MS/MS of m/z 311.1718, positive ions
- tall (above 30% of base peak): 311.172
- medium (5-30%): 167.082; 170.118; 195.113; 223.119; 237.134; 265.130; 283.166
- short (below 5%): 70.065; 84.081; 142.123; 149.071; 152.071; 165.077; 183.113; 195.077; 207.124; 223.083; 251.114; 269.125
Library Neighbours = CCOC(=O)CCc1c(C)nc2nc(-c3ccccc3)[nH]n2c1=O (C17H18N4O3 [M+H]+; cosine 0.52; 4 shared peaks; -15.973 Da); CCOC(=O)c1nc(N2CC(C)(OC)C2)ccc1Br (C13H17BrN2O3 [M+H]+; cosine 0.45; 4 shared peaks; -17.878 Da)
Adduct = [M+H]+
Formula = C14H22N4O4
Groups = ester; amide; pyrrolidine
Smiles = C1CCN(C(=O)COCCC)C1c1n[nH]nc1C(=O)OCC
Instrument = Orbitrap ID-X
Collision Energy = NCE 15%
